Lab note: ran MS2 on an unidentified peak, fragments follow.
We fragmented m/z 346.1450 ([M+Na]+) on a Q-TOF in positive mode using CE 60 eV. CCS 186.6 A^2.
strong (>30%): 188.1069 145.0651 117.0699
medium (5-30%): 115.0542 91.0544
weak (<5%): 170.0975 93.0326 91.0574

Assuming [M+Na]+, what neutral mass results? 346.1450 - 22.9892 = 323.1558 Da.
The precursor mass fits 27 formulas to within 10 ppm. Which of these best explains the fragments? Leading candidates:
C15H19F2N5O 0.0 ppm, 99%
C17H25NO3S +0.8 ppm, 100%
C18H18FN5 +3.6 ppm, 99%
C15H22FN5S -6.9 ppm, 100%
C13H21N7OS +9.1 ppm, 100%
Both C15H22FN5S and C17H25NO3S rationalize the MS/MS pattern to the same extent, and the correct formula is C17H25NO3S (+0.8 ppm, RDBE 6).
Observed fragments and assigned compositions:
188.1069 C12H14NO+, loss of C5H11NaO2S
145.0651 C10H9O+, loss of C7H16NNaO2S
117.0699 C9H9+, loss of C8H16NNaO3S
115.0542 C9H7+, loss of C8H18NNaO3S
91.0544 C7H7+, loss of C10H18NNaO3S; benzyl/tropylium
Which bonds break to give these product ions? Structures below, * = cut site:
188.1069 *CCN(*)C(=O)c1ccc2c(c1)CCC2
145.0651 *C(=O)c1ccc2c(c1)CCC2
117.0699 *c1ccc2c(c1)CCC2
115.0542 *c1ccc2c(c1)CCC2
Formula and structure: C17H25NO3S; CC(C)(C)N(CCS(C)(=O)=O)C(=O)c1ccc2c(c1)CCC2
